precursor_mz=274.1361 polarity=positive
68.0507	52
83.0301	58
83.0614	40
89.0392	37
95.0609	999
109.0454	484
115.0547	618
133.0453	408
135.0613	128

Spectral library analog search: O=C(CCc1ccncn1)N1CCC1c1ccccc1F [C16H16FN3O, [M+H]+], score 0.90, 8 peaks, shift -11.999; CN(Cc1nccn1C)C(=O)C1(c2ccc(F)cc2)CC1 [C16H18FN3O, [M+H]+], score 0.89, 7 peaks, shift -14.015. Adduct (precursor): [M+H]+. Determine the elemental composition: C15H16FN3O. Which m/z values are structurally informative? 109.0454 = fluorobenzyl. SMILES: Cn1cc(CNC(=O)C2(c3ccc(F)cc3)CC2)cn1. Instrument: Bruker timsTOF Pro 2. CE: 60 eV.
